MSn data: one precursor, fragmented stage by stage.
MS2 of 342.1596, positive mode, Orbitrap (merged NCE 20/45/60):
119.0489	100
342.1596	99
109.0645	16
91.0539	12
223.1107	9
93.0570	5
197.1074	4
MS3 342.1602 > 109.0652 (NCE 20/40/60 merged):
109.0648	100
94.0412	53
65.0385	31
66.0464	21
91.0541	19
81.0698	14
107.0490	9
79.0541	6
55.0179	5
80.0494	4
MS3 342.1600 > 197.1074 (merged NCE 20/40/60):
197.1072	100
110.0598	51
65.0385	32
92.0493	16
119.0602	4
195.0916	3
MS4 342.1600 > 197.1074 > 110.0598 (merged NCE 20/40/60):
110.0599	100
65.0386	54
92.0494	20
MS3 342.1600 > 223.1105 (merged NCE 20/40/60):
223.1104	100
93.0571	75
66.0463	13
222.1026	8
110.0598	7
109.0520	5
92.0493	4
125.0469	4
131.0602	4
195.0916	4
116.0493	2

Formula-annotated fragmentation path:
C22H20N3O+ -(C8H7O)-> C14H13N3+
{"adduct": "[M+H]+", "formula": "C22H19N3O", "name": "3-methyl-N-{7-methyl-2-phenylimidazo[1,2-a]pyridin-3-yl}benzamide", "smiles": "Cc1cccc(C(=O)Nc2c(-c3ccccc3)nc3cc(C)ccn23)c1"}
